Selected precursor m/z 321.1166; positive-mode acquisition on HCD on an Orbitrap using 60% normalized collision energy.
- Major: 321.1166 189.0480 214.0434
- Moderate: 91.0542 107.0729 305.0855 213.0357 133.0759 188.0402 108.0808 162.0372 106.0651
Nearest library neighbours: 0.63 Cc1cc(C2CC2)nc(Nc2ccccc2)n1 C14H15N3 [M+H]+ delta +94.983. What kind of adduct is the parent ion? [M+H]+. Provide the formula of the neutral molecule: C18H16N4S. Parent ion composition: C18H17N4S+. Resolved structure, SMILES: c12ncnc(Nc3cccc(C)c3)c1sc1c(C)cc(C)nc12.
